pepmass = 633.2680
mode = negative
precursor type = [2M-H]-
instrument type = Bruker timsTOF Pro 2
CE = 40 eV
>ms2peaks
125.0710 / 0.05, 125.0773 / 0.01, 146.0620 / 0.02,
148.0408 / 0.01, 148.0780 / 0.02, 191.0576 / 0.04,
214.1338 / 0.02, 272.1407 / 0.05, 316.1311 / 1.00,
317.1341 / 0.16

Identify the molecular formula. C16H19N3O4. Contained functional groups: carboxylic acid, amide, benzene ring, pyrazole. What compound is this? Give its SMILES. C(NC(=O)COc1c(C)nn(C)c1C)c1cccc(C(=O)O)c1. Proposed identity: 3-({2-[(1,3,5-trimethyl-1H-pyrazol-4-yl)oxy]acetamido}methyl)benzoic acid.
